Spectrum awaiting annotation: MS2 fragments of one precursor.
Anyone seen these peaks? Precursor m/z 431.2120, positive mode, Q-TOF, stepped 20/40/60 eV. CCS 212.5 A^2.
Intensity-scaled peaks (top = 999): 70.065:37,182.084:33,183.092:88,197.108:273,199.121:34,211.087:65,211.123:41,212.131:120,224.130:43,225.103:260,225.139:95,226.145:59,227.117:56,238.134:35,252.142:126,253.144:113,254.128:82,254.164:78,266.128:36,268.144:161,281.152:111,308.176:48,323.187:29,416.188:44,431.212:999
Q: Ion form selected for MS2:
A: [M+H]+
Q: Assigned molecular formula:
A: C22H30N4O3S
Q: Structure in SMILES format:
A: c1cc(N(C)C)ccc1-c1cncc(C(=O)N2CCC(N(C)S(=O)(=O)CC)CC2)c1
